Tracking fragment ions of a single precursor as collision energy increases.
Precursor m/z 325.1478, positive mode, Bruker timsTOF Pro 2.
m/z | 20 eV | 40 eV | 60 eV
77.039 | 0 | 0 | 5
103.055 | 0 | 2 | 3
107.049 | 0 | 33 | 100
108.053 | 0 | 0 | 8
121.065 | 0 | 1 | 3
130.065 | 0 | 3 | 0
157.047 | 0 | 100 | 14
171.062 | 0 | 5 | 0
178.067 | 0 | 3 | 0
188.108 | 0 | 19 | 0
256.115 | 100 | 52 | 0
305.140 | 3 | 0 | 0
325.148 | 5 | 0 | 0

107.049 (C7H7O+) becomes the base peak at high energy, while 256.115 (C13H16F2NO2+) holds that role at low energy.
1. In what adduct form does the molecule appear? [M+H]+
2. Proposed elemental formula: C15H18F2N4O2
3. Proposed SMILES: CC(Cn1cncn1)NC(=O)CCc1ccc(OC(F)F)cc1
